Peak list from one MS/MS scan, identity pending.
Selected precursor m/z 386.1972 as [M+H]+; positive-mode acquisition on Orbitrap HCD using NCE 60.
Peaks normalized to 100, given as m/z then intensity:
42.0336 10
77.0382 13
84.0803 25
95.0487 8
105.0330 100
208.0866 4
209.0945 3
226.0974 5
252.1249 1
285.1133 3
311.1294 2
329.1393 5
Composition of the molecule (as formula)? C23H23N5O. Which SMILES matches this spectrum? Cc1ccc2nc(N3CCN(C)CC3)c(-c3noc(-c4ccccc4)n3)cc2c1.
